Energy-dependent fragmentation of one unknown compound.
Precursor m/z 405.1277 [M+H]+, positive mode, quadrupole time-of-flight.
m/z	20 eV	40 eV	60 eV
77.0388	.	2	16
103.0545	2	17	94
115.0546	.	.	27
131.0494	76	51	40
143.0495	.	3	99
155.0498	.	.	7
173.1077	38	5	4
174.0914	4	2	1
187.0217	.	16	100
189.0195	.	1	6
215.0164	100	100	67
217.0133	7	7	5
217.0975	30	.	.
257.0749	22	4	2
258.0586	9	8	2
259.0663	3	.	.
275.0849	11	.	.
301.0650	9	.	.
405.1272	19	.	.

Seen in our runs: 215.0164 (C12H7O2S+) tops the low-energy scan, 187.0217 (C11H7OS+) tops the high-energy scan.
FORMULA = C23H20N2O3S
SMILES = c1cccc(C2CC(=O)NCCN2C(=O)c2cc3c(s2)-c2ccccc2OC3)c1
NAME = 7-phenyl-1-{4H-thieno[3,2-c]chromene-2-carbonyl}-1,4-diazepan-5-one
